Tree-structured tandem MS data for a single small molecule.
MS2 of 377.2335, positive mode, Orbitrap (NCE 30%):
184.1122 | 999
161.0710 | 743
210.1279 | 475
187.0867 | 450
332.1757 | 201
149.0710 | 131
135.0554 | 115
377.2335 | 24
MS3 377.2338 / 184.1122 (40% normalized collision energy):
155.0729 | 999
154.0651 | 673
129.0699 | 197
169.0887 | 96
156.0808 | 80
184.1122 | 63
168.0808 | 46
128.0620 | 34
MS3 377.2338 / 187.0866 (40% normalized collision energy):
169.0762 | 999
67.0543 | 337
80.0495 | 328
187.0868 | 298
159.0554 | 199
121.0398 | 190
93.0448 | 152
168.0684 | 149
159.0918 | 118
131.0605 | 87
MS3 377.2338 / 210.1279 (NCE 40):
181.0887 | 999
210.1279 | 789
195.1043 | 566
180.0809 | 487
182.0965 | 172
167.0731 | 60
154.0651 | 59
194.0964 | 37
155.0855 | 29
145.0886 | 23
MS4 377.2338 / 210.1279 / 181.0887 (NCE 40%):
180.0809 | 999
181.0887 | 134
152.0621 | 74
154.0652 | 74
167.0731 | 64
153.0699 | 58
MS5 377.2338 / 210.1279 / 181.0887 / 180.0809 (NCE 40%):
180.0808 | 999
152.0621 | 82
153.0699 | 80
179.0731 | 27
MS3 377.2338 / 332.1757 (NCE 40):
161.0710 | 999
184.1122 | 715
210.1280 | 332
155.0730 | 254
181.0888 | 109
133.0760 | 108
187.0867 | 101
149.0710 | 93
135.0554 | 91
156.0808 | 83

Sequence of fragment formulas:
C23H29N4O+, minus C10H15N3O gives C13H14N+
C23H29N4O+, minus C12H18N2 gives C11H11N2O+
C23H29N4O+, minus C8H13N3O gives C15H16N+, minus C2H5 gives C13H11N+, minus H gives C13H10N+
C23H29N4O+, minus C2H7N gives C21H22N3O+
{"adduct": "[M+H]+", "formula": "C23H28N4O", "smiles": "C(C)c1cccc2c(C3CCN(c4ncccc4C(=O)N(C)C)CC3)c[nH]c12"}
